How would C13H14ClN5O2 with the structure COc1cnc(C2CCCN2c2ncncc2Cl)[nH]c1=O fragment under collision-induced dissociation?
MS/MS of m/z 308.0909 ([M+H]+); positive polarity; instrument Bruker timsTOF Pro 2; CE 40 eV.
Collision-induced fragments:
# m/z | Relative | assignment
130.0174 | 12.2 | C4H5ClN3+
136.0640 | 48.0 | 
142.0175 | 41.9 | C5H5ClN3+
163.0511 | 21.6 | C8H7N2O2+
164.0588 | 64.7 | 
168.0332 | 11.9 | C7H7ClN3+
174.0904 | 19.2 | 
179.0822 | 100.0 | C9H11N2O2+
182.0488 | 28.5 | C8H9ClN3+
201.0656 | 11.5 | 
229.0599 | 15.0 | C10H7N5O2+
240.0892 | 16.7 | 
241.0960 | 12.6 | C12H11N5O+
244.0865 | 28.3 | 
257.0914 | 29.2 | C12H11N5O2+
272.1155 | 19.1 | C13H14N5O2+
CCS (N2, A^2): 166.5
